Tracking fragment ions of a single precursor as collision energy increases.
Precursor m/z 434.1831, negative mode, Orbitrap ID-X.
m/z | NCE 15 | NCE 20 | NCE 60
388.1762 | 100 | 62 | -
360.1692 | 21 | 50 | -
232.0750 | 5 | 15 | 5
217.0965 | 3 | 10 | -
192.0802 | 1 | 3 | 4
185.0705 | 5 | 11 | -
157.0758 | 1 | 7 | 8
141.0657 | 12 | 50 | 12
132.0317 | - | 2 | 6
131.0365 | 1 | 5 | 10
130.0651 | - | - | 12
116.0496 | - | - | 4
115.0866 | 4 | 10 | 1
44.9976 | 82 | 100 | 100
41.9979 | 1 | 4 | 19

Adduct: [M+HCOO]-
Formula: C22H23N5O2
Class: Benzo-1,2,3-triazines
Smiles: CC(C)C(C(=O)NCCc1c[nH]c2ccccc12)n1nnc2ccccc2c1=O
Name: EiM07-17983
